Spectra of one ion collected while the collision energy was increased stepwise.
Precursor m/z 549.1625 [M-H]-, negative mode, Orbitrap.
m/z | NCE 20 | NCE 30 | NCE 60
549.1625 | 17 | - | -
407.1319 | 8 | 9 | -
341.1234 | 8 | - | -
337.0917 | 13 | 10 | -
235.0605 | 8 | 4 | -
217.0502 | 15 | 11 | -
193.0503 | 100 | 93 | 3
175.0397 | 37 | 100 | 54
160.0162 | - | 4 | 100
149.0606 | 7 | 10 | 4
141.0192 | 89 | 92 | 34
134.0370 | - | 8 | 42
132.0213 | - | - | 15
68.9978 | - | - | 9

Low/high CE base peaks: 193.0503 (C10H9O4-) / 160.0162 (C9H4O3-).
1. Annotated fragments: 337.0917 C16H17O8-; 217.0502 C12H9O4-; 193.0503 C10H9O4-; 175.0397 C10H7O3-; 160.0162 C9H4O3-; 141.0192 C6H5O4-; 134.0370 C8H6O2-; 132.0213 C8H4O2-
2. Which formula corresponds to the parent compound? C26H30O13
3. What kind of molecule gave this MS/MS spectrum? Hydroxycinnamic acids and derivatives
4. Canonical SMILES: C(=O)(C=Cc1ccc(O)c(OC)c1)OC1C(O)C(CO)OC(OC2OC=C3C(=O)OCCC3(O)C2C=C)C1O
